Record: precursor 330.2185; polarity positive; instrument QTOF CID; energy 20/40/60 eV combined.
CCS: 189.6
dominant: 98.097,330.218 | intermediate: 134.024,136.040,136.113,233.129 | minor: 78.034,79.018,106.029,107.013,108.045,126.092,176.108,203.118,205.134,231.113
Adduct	[M+H]+
Formula	C19H27N3O2
Smiles	O=C(c1cncc(C(=O)N2CCCCCC2)c1)N1CCCCCC1
